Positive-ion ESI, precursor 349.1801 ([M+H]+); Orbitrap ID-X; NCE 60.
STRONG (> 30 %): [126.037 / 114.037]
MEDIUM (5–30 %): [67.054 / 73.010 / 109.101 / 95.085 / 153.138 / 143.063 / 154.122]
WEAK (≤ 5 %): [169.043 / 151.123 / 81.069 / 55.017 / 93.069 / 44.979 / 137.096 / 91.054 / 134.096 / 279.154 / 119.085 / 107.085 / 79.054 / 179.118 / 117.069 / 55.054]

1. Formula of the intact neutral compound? C16H24N6OS
2. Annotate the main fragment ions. 126.037 C6H8NS+; 114.037 C5H8NS+; 109.101 C8H13+; 95.085 C7H11+; 67.054 C5H7+
3. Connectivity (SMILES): Cc1csc(CCNC(=O)CC2(Cn3cnnn3)CCCCC2)n1
